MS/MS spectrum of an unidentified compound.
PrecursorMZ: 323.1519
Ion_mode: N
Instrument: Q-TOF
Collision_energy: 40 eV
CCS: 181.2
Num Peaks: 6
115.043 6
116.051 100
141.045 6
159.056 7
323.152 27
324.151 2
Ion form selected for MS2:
[M-H]-
What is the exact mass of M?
324.1586
What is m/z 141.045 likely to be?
C9H5N2-
Loss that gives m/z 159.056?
C9H12N2O
Which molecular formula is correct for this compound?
C18H20N4O2
How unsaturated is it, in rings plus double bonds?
11
SMILES:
Cn1cc(C2OCCCC2NC(=O)c2ccc3[nH]ccc3c2)cn1
